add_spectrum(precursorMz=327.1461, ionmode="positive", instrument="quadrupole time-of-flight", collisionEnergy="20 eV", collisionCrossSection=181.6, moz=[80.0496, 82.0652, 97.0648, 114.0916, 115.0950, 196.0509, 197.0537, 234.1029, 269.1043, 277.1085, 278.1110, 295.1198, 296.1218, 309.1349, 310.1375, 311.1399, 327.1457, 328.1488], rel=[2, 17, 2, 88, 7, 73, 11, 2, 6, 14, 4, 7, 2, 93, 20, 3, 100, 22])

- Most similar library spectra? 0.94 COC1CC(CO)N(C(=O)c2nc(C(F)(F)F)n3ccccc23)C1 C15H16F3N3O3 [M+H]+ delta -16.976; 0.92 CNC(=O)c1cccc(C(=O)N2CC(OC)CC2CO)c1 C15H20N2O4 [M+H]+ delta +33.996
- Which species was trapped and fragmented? [M+H]+
- Assigned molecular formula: C17H18N4O3
- Identify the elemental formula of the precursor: C17H19N4O3+
- What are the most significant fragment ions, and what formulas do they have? 309.1349 C17H17N4O2+; 295.1198 C16H15N4O2+; 277.1085 C16H13N4O+; 269.1043 C14H13N4O2+; 196.0509 C11H6N3O+; 114.0916 C6H12NO+; 82.0652 C5H8N+
- What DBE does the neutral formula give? 11
- Identify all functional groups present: amide; alcohol; methoxy; nitrile; benzene ring; pyrrolidine; pyrazole
- What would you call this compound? 3-{3-[(2S,4S)-2-(hydroxymethyl)-4-methoxypyrrolidine-1-carbonyl]-1H-pyrazol-1-yl}benzonitrile
- Enter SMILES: C1(OC)CC(CO)N(C(=O)c2ccn(-c3cccc(C#N)c3)n2)C1
